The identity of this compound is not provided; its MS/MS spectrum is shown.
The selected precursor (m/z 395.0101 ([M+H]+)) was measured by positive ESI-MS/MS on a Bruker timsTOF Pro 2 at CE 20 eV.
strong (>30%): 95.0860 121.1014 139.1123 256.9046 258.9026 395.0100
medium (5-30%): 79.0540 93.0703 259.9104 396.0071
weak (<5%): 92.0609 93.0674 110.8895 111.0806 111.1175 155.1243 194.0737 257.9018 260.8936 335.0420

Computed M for [M+H]+: 395.0101 - 1.0073 = 394.0028
Allowing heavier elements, C13H19BrN2O3S2 fits at +2.0 ppm (RDBE 5).
Annotated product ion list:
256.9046 C4H6BrN2O2S2+, loss of C9H14O
139.1123 C9H15O+, loss of C4H5BrN2O2S2
121.1014 C9H13+, loss of C4H7BrN2O3S2
95.0860 C7H11+, loss of C6H9BrN2O3S2
79.0540 C6H7+, loss of C7H13BrN2O3S2
We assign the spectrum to 5-bromo-4-methyl-N-{8-oxaspiro[4.5]decan-1-yl}-1,3-thiazole-2-sulfonamide, formula C13H19BrN2O3S2, SMILES Cc1nc(S(=O)(=O)NC2CCCC23CCOCC3)sc1Br.
